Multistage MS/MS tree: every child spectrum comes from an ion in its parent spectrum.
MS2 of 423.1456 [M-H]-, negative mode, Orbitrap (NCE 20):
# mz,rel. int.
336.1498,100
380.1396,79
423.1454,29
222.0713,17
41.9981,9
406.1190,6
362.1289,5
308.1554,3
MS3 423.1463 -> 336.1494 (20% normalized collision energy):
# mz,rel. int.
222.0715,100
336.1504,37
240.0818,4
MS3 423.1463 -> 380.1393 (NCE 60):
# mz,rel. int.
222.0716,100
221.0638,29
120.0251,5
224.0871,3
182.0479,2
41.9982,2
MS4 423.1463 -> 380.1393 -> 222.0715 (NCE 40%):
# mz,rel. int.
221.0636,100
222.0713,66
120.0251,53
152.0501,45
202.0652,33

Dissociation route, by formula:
C22H20FN4O4- -(C2HNO3)-> C20H19FN3O-
C22H20FN4O4- -(CHNO)-> C21H19FN3O3- -(C6H10N2O3)-> C15H9FN-
Which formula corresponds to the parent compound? C22H21FN4O4
Best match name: EiM08-22274
SMILES: NC(=O)NCCCC(NC(=O)c1cc(-c2ccc(F)cc2)nc2ccccc12)C(=O)O
